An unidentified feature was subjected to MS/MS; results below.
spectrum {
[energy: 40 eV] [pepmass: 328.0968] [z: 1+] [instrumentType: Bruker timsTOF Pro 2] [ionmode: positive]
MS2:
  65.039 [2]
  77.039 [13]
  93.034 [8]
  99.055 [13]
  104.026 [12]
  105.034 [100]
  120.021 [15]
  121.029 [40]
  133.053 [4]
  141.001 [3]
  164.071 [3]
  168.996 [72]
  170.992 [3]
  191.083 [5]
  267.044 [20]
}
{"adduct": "[M+H]+", "precursor_ion": "C13H18N3O5S+", "fragments": "267.044 C11H11N2O4S+; 168.996 C7H5O3S+; 133.053 C8H7NO+; 105.034 C7H5O+; 99.055 C4H7N2O+; 77.039 C6H5+", "formula": "C13H17N3O5S", "smiles": "CON(C)C(=O)c1cccc(S(=O)(=O)N2CCNC(=O)C2)c1", "name": "N-methoxy-N-methyl-3-[(3-oxopiperazin-1-yl)sulfonyl]benzamide"}
